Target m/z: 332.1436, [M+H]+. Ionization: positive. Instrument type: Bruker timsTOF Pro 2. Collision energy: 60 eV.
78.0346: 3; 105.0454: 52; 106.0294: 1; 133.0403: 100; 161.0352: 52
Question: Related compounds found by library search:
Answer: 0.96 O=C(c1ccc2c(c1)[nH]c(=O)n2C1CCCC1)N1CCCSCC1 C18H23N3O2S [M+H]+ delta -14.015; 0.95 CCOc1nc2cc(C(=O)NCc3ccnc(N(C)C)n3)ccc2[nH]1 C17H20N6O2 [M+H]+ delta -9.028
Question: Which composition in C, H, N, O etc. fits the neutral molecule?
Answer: C17H21N3O2S
Question: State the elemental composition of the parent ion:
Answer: C17H22N3O2S+
Question: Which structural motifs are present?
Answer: amide, thioether, benzene ring, imidazole
Question: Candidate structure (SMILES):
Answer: O=C(c1ccc2c(c1)[nH]c(=O)n2C1CCCC1)N1CCSCC1
